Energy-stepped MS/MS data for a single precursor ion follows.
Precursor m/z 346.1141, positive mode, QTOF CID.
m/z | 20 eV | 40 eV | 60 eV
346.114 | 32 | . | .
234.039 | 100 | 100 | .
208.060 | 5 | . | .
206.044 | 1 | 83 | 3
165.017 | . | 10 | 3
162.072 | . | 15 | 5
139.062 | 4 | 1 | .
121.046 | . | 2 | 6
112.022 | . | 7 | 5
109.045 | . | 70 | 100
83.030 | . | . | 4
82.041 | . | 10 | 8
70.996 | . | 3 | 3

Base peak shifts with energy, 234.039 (C12H9FNOS+) first, then 109.045 (C7H6F+) at the top of the ramp.
Precursor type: [M+H]+. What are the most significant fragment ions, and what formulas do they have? 234.039 C12H9FNOS+, 206.044 C11H9FNS+, 109.045 C7H6F+. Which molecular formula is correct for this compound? C16H16FN5OS. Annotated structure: c1(C)nc(Cc2ccc(F)cc2)sc1C(=O)N(C)Cc1nnc[nH]1. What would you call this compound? 2-[(4-fluorophenyl)methyl]-N,4-dimethyl-N-[(4H-1,2,4-triazol-3-yl)methyl]-1,3-thiazole-5-carboxamide.
